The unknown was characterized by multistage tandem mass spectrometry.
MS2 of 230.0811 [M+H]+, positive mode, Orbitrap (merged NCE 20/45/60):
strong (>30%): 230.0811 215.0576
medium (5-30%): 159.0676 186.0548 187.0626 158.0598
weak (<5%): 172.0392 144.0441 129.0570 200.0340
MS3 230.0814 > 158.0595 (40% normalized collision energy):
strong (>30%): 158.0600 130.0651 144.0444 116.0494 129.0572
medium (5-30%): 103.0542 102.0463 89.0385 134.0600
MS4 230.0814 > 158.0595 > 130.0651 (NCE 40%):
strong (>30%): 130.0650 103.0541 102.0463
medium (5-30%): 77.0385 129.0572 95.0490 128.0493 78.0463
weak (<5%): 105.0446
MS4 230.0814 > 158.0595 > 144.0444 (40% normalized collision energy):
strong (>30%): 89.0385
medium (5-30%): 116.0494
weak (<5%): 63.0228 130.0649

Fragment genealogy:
C13H12NO3+ -(C3H4O2)-> C10H8NO+ -(CO)-> C9H8N+
C13H12NO3+ -(C3H4O2)-> C10H8NO+ -(CH2)-> C9H6NO+
1. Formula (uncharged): C13H11NO3
2. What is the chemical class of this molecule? Organoheterocyclic compounds / Quinolines and derivatives
3. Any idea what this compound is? Evolitrine
4. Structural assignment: COc1ccc2c(OC)c3ccoc3nc2c1
